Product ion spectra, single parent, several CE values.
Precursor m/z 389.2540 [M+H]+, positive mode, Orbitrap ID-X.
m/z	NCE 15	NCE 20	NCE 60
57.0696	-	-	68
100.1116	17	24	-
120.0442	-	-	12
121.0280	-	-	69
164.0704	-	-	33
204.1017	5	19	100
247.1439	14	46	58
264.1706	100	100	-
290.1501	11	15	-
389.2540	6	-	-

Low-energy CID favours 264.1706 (C14H22N3O2+), whereas high-energy CID favours 204.1017 (C12H14NO2+).
Major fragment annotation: 290.1501 C15H20N3O3+, 264.1706 C14H22N3O2+, 247.1439 C14H19N2O2+, 204.1017 C12H14NO2+, 120.0442 C7H6NO+, 100.1116 C6H14N+, 57.0696 C4H9+. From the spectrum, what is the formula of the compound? C21H32N4O3. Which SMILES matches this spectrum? CC(C)(C)C(=O)Nc1ccc(C(=O)NCCNC(=O)NC2CCCCC2)cc1.
